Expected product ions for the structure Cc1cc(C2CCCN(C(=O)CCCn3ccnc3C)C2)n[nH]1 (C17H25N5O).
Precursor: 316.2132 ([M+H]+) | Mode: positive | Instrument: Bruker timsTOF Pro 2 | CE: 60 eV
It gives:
* 234.161,10 = C13H20N3O+
* 192.113,4 = C10H14N3O+
* 149.108,41 = C9H13N2+
* 147.092,8 = C9H11N2+
* 137.108,4 = C8H13N2+
* 135.092,5 = C8H11N2+
* 134.084,6 = C8H10N2+
* 133.077,10 = C8H9N2+
* 121.077,24 = C7H9N2+
* 109.077,6 = C6H9N2+
* 108.081,7 = C7H10N+
* 98.061,8 = C5H8NO+
* 97.076,6 = C5H9N2+
* 95.061,100 = C5H7N2+
* 94.066,8 = C6H8N+
* 93.058,10 = C6H7N+
* 86.060,4 = C4H8NO+
* 83.061,7 = C4H7N2+
* 80.050,5 = C5H6N+
* 67.055,4 = C5H7+
